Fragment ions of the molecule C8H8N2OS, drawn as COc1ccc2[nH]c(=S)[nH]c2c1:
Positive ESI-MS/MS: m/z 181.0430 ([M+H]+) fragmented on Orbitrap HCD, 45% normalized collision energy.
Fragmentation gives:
```text
181.043  45 <C8H9N2OS+>
166.020  100 <C7H6N2OS+>
150.025  5 <C7H6N2S+>
149.071  8
148.063  85
138.025  29 <C6H6N2S+>
133.040  36
123.068  26
122.060  6
111.014  7
108.044  2
95.049  2
94.065  7
```
